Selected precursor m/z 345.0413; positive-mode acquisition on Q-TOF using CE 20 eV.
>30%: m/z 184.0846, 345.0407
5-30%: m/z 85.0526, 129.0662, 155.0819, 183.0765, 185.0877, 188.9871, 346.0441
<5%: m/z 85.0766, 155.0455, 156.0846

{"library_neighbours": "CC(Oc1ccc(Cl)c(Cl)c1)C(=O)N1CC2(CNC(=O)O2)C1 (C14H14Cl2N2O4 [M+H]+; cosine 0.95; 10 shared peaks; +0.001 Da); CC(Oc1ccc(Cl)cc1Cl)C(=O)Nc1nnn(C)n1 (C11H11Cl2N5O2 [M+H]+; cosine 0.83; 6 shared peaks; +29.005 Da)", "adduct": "[M+H]+", "candidate_formulas": "C16H7F3N4S (-1.0 ppm), C14H14Cl2N2O4 (+2.8 ppm), C12H19Cl2FN2S2 (-3.1 ppm), C10H15ClF5O3P (-7.9 ppm); 132 CHNOPSFCl formulas within 10 ppm", "formula": "C14H14Cl2N2O4", "fragments": "184.0846 C8H12N2O3+; 155.0819 C7H11N2O2+; 129.0662 C5H9N2O2+", "rdbe": "8", "groups": "amide, carbamate, benzene ring, aryl chloride", "smiles": "CC(Oc1ccc(Cl)cc1Cl)C(=O)N1CC2(CNC(=O)O2)C1"}
